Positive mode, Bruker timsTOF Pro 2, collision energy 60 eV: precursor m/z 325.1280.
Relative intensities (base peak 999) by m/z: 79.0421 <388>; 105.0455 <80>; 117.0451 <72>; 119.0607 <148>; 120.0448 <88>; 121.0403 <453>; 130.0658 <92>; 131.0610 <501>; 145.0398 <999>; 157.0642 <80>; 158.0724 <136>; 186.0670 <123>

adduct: [M+H]+
formula: C15H15F3N4O
rdbe: 9
smiles: FC(F)(F)C1CCN(C(=O)c2cnn(-c3ccncc3)c2C)C1
name: 4-{5-methyl-4-[3-(trifluoromethyl)pyrrolidine-1-carbonyl]-1H-pyrazol-1-yl}pyridine
